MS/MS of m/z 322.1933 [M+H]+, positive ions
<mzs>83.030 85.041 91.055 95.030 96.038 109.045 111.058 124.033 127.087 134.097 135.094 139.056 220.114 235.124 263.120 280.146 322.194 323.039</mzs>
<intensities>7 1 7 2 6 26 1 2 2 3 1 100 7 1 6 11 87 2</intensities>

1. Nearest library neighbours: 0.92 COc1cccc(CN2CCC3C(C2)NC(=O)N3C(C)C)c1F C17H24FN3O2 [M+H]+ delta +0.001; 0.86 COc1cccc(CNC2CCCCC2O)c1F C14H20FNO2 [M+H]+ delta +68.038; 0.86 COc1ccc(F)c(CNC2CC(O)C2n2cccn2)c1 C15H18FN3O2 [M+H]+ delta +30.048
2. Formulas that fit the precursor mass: C17H24FN3O2 (+2.4 ppm), C15H29FNO3P (-2.8 ppm), C12H27N5O3S (+8.0 ppm); 17 CHNOPSFCl formulas within 10 ppm
3. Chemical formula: C17H24FN3O2
4. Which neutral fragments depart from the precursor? C3H6 (propene) to 280.146
5. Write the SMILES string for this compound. c1c(F)cc(OC)cc1CN1CCC2C(C1)NC(=O)N2C(C)C
6. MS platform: Bruker timsTOF Pro 2
7. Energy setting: 20/40/60 eV combined
8. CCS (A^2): 177.0
